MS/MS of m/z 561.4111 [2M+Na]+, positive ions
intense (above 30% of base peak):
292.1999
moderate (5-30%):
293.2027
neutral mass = 269.2103
formula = C14H27N3O2
instrument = Bruker timsTOF Pro 2
collision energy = 20/40/60 eV combined
ccs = 242.5
